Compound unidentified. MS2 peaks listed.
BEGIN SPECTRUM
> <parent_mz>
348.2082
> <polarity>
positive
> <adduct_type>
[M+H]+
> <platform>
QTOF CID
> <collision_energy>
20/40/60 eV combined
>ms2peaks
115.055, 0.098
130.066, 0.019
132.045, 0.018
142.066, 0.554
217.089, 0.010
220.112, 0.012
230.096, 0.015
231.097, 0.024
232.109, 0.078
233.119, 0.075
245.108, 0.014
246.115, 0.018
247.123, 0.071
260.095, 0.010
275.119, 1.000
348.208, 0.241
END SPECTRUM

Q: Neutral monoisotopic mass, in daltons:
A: 347.1998
Q: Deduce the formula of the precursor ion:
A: C22H26N3O+
Q: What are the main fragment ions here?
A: 275.119 C18H15N2O+, 247.123 C17H15N2+, 142.066 C10H8N+
Q: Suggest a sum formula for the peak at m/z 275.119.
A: C18H15N2O+
Q: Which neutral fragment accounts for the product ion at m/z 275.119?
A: C4H11N
Q: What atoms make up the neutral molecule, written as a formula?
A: C22H25N3O
Q: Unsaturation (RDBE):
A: 12
Q: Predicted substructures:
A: amide; aniline nitrogen; benzene ring; pyridine
Q: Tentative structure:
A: Cc1ccc(NCc2cnc3ccccc3c2)cc1C(=O)N(C)C(C)C
Q: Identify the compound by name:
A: N,2-dimethyl-N-(propan-2-yl)-5-{[(quinolin-3-yl)methyl]amino}benzamide
